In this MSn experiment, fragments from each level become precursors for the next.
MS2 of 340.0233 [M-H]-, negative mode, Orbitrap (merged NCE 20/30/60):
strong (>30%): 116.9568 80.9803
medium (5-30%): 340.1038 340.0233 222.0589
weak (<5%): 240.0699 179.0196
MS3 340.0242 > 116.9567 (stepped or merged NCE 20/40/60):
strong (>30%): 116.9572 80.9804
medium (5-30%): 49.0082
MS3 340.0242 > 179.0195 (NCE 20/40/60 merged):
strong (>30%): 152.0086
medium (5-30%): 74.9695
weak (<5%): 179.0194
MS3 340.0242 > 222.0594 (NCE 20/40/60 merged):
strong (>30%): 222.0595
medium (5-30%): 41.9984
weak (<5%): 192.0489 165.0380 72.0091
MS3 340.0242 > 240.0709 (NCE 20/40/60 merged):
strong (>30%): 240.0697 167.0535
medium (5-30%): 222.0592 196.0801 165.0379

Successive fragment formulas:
C15H15ClNO2S2- -(C11H13NO2S)-> C4H2ClS-
C15H15ClNO2S2- -(C4H3ClS)-> C11H12NO2S-
Question: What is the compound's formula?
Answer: C15H16ClNO2S2
Question: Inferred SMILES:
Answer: O=C(NCC1(c2ccsc2)CCOCC1)c1ccc(Cl)s1
